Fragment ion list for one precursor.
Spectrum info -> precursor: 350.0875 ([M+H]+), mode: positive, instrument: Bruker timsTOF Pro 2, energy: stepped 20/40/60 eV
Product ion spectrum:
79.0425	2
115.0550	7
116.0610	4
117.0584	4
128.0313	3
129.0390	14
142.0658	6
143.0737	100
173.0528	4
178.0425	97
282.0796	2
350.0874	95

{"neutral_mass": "349.0793", "precursor_ion": "C17H15ClF2N3O+", "fragments": "129.0390 C6H5F2N+; 128.0313 C6H4F2N+", "formula": "C17H14ClF2N3O", "rdbe": "11", "groups": "amide; benzene ring; pyridine; indole; aryl chloride", "smiles": "N(CCc1c[nH]c2c(Cl)cccc12)C(=O)C(F)(F)c1cccnc1"}
